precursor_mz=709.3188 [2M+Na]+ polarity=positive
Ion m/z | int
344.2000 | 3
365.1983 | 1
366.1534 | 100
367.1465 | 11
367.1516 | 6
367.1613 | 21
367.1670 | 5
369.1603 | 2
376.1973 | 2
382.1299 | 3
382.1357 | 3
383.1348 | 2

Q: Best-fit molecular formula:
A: C17H21N5O3
Q: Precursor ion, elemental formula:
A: C34H42N10NaO6+
Q: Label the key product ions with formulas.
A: 366.1534 C17H21N5NaO3+
Q: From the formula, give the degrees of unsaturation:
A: 10
Q: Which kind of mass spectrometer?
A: Bruker timsTOF Pro 2
Q: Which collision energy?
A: 20 eV
